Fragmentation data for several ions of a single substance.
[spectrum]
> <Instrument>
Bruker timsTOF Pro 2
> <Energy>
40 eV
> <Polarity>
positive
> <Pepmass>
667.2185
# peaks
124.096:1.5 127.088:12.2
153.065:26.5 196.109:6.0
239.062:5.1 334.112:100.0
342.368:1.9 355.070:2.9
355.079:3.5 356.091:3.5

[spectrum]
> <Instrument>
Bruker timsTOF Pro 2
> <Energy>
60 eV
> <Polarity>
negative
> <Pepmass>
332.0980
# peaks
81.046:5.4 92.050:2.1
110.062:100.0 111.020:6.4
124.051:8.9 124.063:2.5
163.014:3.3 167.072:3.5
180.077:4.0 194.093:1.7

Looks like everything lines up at 333.1056 from 667.2185 as [2M+H]+, 333.1053 from 332.0980 as [M-H]- neutral.
Q: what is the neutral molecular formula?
C12H14F3N5O3
Major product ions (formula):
from the [2M+H]+ precursor, 334.112 C12H15F3N5O3+; 153.065 C7H9N2O2+; 127.088 C6H11N2O+
2D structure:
CC(C)c1cc(NC(=O)NC(C)c2nc(C(F)(F)F)no2)no1
